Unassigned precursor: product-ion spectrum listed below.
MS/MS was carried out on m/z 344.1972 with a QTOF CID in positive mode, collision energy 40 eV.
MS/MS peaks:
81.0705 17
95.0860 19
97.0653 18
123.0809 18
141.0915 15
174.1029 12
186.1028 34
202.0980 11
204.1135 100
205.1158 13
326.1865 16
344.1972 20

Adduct [M+H]+ -> M = 344.1972 - 1.0073 = 343.1899 Da
Neutral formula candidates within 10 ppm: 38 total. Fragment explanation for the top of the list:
C10H27FN7O3P +0.6 ppm, 89%
C19H25N3O3 +1.0 ppm, 95%
C9H23F2N9O3 +2.1 ppm, 93%
C15H21N9O +8.8 ppm, 84%
Result: C19H25N3O3 (+1.0 ppm, RDBE 9). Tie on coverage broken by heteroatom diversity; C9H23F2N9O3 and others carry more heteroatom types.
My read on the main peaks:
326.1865 C19H24N3O2+, loss of water (H2O)
204.1135 C11H14N3O+, loss of C8H12O2
186.1028 C11H12N3+, loss of C8H14O3
174.1029 C10H12N3+, loss of C9H14O3
141.0915 C8H13O2+, loss of C11H13N3O
123.0809 C8H11O+, loss of C11H15N3O2
97.0653 C6H9O+, loss of C13H17N3O2
95.0860 C7H11+, loss of C12H15N3O3
81.0705 C6H9+, loss of C13H17N3O3
Pretty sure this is O=C(CCC1CCCCO1)Nc1ccc2[nH]c(C3CCCO3)nc2c1 - formula checks out as C19H25N3O3.
